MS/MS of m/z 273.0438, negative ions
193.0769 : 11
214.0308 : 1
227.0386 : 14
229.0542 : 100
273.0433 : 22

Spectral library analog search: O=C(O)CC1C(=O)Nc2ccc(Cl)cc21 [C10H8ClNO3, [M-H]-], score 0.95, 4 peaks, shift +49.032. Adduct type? [M-H]-. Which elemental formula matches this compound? C14H11ClN2O2. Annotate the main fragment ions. 229.0542 C13H10ClN2-; 227.0386 C13H8ClN2-; 193.0769 C13H9N2-. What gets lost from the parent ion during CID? CO2 (carbon dioxide) to 229.0542; CH2O2 (formic acid (or H2O + CO)) to 227.0386. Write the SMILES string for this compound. CC(=Cc1ccc(C(=O)O)cc1Cl)c1cnccn1. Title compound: 3-chloro-4-[2-(pyrazin-2-yl)prop-1-en-1-yl]benzoic acid. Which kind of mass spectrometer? Bruker timsTOF Pro 2. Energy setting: 20 eV. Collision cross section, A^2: 169.7.
